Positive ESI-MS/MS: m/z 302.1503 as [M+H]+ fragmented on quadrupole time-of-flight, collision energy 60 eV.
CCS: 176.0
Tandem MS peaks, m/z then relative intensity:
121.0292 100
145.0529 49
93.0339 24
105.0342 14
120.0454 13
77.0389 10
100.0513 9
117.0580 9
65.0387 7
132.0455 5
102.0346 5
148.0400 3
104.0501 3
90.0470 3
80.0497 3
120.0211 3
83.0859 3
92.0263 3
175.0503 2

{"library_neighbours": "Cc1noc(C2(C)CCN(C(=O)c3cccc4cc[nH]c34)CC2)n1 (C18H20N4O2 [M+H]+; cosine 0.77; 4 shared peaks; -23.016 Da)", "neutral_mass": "301.1426", "formula": "C16H19N3O3", "smiles": "O=C(Cc1noc(-c2ccccc2O)n1)NC1CCCCC1"}
